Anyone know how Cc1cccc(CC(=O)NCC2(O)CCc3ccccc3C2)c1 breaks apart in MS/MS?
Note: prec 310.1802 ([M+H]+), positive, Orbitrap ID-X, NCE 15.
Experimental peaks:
dominant, >30%: m/z 143.085 [C11H11+]	292.170 [C20H22NO+]
intermediate, 5-30%: m/z 134.096 [C9H12N+]	162.091 [C10H12NO+]
minor, <5%: m/z 160.112 [C11H14N+]	310.178
